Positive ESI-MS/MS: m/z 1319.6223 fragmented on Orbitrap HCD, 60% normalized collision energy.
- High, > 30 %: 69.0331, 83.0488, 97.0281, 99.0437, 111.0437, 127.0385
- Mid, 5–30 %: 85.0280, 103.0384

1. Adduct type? [M+H]+
2. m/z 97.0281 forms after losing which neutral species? C58H94O27
3. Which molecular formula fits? C63H98O29
4. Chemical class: Lipids and lipid-like molecules / Prenol lipids
5. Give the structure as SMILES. CC1OC(OC2C(OC(=O)C34C=CC5(C)C(=CCC6C7(C)CC(O)C(OC8OC(CO)C(O)C(O)C8OC8OCC(OC(=O)CC(C)(O)CC(=O)O)C(O)C8O)C(C)(C)C7CCC65C)C3CC(C)(C)CC4)OCC(O)C2OC2OCC(O)C(O)C2O)C(O)C(O)C1O
6. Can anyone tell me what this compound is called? Tubeimoside 1
7. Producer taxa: Bolbostemma paniculatum
